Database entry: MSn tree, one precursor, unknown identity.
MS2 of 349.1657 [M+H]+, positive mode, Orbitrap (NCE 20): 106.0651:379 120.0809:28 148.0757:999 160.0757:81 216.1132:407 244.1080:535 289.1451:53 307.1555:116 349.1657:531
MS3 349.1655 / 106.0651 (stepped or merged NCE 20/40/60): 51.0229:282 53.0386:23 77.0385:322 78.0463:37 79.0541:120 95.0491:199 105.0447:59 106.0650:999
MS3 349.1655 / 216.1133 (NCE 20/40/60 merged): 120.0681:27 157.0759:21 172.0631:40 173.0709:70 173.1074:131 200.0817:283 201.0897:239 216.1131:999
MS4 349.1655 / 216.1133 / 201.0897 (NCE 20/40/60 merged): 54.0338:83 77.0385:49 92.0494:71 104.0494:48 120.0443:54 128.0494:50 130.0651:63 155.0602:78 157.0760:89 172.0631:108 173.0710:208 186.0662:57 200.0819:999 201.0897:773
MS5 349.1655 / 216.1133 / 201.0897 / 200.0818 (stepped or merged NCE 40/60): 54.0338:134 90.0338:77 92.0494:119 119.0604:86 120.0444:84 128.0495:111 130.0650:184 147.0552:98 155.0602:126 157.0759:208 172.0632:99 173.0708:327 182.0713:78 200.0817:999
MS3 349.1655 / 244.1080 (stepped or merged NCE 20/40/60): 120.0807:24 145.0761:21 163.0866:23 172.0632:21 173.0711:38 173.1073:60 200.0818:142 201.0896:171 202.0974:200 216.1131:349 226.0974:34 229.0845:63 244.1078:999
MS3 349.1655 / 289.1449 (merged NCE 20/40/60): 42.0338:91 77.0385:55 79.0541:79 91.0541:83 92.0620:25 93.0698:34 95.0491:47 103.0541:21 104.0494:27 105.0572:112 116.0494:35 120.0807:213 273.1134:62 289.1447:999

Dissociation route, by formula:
C20H21N4O2+, minus C13H13N3O2 gives C7H8N+
C20H21N4O2+, minus C8H7NO gives C12H14N3O+, minus CH3 gives C11H11N3O+, minus H gives C11H10N3O+
C20H21N4O2+, minus C7H7N gives C13H14N3O2+
C20H21N4O2+, minus C2H4O2 gives C18H17N4+
formula: C20H20N4O2
class: Phenylpyrrolidines
smiles: CN(C)c1cccc(-c2nc(C3CC(=O)N(c4ccccc4)C3)no2)c1
name: 4-{5-[3-(dimethylamino)phenyl]-1,2,4-oxadiazol-3-yl}-1-phenylpyrrolidin-2-one
